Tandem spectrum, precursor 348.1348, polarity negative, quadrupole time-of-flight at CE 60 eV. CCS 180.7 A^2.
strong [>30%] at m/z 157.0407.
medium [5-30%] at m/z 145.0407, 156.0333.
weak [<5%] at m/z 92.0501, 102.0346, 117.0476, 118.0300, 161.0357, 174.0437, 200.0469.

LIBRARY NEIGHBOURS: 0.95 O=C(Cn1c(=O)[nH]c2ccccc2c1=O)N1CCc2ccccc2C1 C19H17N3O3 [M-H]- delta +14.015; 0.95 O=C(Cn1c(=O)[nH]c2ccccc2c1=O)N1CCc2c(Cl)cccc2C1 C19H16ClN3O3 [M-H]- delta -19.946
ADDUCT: [M-H]-
NEUTRAL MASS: 349.1426
FORMULA: C20H19N3O3
FRAGMENTS: 157.0407 C9H5N2O-; 156.0333 C9H4N2O-; 145.0407 C8H5N2O-
NAME: 3-[2-(3-methyl-1,2,3,4-tetrahydroisoquinolin-2-yl)-2-oxoethyl]-1,2,3,4-tetrahydroquinazoline-2,4-dione
SMILES: O=c1[nH]c2ccccc2c(=O)n1CC(=O)N1Cc2ccccc2CC1C
